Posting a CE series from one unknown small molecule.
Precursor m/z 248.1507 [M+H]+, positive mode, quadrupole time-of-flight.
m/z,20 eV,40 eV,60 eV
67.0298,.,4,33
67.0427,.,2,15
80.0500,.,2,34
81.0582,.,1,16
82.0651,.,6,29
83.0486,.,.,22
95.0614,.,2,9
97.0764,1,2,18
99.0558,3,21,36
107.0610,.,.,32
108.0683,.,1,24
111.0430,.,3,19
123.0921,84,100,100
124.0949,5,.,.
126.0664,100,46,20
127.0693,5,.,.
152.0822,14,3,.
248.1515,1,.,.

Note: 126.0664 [C5H8N3O+] is the top peak at low CE, replaced by 123.0921 [C7H11N2+] once the energy is high.
- Neutral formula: C12H17N5O
- Suggested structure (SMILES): COc1cc(NC(C)c2cn(C)nc2C)ncn1
